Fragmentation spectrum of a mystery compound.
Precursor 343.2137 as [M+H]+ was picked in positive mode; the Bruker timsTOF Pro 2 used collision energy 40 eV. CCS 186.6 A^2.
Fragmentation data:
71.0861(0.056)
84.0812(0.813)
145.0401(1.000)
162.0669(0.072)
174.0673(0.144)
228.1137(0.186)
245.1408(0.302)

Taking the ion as [M+H]+, the neutral mass is 343.2137 - 1.0073 = 342.2064 Da.
formula_candidates=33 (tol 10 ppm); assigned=C19H26N4O2; error=+2.5 ppm; rdbe=9
Fragment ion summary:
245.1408 C13H17N4O+, loss of C6H10O
228.1137 C13H14N3O+, loss of C6H13NO
174.0673 C9H8N3O+, loss of C10H19NO
162.0669 C8H8N3O+, loss of C11H19NO
145.0401 C8H5N2O+, loss of C11H22N2O
84.0812 C5H10N+, loss of C14H17N3O2; tetrahydropyridinium (piperidine type)
71.0861 C5H11+, loss of C14H16N4O2
Fragment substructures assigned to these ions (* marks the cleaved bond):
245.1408 *N1CCC(NC(=O)c2n[nH]c3ccccc23)CC1
228.1137 *CCC(CC*)NC(=O)c1n[nH]c2ccccc12
174.0673 *C(*)NC(=O)c1n[nH]c2ccccc12
162.0669 *NC(=O)c1n[nH]c2ccccc12
Our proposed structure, CCC(CC)C(=O)N1CCC(NC(=O)c2n[nH]c3ccccc23)CC1, matches the formula C19H26N4O2.
